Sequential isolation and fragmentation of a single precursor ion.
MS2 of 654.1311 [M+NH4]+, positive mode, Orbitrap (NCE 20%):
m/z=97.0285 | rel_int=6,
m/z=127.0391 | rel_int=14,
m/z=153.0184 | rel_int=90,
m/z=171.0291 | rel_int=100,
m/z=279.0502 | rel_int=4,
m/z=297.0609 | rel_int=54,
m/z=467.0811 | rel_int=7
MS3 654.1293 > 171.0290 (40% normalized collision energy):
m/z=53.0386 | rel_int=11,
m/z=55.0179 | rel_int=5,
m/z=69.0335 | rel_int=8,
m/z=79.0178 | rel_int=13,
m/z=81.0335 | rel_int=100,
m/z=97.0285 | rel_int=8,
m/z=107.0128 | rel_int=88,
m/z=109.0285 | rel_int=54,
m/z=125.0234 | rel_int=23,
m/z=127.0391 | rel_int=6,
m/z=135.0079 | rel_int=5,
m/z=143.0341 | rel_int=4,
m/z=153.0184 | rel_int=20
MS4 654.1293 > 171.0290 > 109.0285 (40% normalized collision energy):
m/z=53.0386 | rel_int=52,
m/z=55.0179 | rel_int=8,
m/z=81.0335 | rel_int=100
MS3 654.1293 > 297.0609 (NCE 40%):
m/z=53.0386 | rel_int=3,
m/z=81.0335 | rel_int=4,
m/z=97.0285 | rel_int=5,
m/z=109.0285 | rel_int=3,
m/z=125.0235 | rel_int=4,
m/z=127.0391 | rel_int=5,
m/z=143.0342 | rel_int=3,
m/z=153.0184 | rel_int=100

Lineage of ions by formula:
C27H28NO18+ -(C20H21NO13)-> C7H7O5+ -(CH2O3)-> C6H5O2+
C27H28NO18+ -(C14H15NO10)-> C13H13O8+
Based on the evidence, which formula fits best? C27H24O18
Annotation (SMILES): OC1C(COC(=O)c2cc(O)c(O)c(O)c2)OC(OC(=O)c2cc(O)c(O)c(O)c2)C(O)C1OC(=O)c1cc(O)c(O)c(O)c1
Compound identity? 1,3,6-Tris-o-(3,4,5-trihydroxybenzoyl)hexopyranose
Where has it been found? Euphorbia lunulata, Euphorbia fischeriana, Euphorbia fischeri
